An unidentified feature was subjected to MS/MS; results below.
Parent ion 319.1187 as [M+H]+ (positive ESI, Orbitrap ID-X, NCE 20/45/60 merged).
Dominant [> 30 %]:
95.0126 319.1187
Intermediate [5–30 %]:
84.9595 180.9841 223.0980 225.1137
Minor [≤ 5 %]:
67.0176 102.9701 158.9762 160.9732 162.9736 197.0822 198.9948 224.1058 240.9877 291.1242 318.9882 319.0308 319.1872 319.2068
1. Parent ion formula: C18H15N4O2+
2. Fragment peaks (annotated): 225.1137 C13H13N4+; 223.0980 C13H11N4+; 95.0126 C5H3O2+
3. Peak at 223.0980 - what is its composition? C13H11N4+
4. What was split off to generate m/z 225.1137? C5H2O2
5. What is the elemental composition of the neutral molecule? C18H14N4O2
6. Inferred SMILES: N#Cc1cccc(-c2cn3c(n2)N(C(=O)c2ccoc2)CCC3)c1
7. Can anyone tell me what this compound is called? 3-[8-(FURAN-3-CARBONYL)-5H,6H,7H,8H-IMIDAZO[1,2-A]PYRIMIDIN-2-YL]BENZONITRILE
